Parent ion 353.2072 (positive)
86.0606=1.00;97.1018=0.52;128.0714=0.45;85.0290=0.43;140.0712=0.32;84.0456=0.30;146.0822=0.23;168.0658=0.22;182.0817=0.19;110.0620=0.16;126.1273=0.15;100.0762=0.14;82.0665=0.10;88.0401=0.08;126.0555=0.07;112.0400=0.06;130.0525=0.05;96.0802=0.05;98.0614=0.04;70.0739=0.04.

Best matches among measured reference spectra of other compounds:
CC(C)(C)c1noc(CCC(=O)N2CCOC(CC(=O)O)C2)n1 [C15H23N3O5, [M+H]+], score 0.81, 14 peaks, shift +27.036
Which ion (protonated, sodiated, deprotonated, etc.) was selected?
[M+H]+
Anyone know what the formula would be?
C18H28N2O5
Degrees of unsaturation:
6
Candidate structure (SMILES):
CC1CCC(N2CC(C(=O)N3CCOC(CC(=O)O)C3)CC2=O)CC1
Title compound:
2-{4-[1-(4-methylcyclohexyl)-5-oxopyrrolidine-3-carbonyl]morpholin-2-yl}acetic acid
Which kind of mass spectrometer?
Bruker timsTOF Pro 2
Which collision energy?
60 eV
CCS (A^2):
186.5
